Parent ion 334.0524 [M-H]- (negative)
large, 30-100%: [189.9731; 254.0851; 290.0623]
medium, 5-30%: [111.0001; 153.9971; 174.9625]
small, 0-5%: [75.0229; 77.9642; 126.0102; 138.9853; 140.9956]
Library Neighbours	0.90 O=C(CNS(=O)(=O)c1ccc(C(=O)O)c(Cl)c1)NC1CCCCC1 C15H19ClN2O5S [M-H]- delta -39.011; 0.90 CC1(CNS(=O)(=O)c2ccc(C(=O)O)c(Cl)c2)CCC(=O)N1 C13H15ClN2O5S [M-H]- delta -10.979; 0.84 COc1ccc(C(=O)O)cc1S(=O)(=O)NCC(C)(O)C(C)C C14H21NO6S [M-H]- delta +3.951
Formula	C13H18ClNO5S
Fragments	290.0623 C12H17ClNO3S-, 254.0851 C12H16NO3S-, 189.9731 C6H5ClNO2S-, 174.9625 C6H4ClO2S-, 153.9971 C6H4NO2S-, 138.9853 C6H3O2S-, 111.0001 C6H4Cl-
Groups	carboxylic acid; alcohol; sulfonamide; benzene ring; aryl chloride
Smiles	CC(C)C(C)(O)CNS(=O)(=O)c1ccc(C(=O)O)c(Cl)c1
Name	2-chloro-4-[(2-hydroxy-2,3-dimethylbutyl)sulfamoyl]benzoic acid
Instrument	Bruker timsTOF Pro 2
Collision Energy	20/40/60 eV combined
Ccs	177.1
